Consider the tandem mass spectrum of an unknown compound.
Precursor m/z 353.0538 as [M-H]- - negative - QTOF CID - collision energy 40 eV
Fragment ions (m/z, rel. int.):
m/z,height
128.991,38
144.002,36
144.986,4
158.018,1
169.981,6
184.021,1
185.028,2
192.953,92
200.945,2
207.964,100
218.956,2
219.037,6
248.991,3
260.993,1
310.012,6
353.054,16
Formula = C16H16ClFN2O2S
Smiles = O=S(=O)(NC1CNCC1c1ccccc1)c1cc(F)cc(Cl)c1
